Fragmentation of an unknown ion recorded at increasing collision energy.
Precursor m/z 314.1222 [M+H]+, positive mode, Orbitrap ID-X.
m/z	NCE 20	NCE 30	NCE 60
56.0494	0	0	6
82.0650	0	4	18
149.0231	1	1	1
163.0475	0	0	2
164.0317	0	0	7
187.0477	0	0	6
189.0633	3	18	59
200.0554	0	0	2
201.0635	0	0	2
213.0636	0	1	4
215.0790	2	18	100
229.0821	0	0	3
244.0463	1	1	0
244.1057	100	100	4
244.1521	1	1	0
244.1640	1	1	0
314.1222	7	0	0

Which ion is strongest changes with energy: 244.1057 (C11H13F3N3+) at the low end, 215.0790 (C10H10F3N2+) at the high end.
Formula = C13H14F3N5O
Smiles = FC(F)(F)c1ccc(N2CCN(Cc3nnco3)CC2)nc1
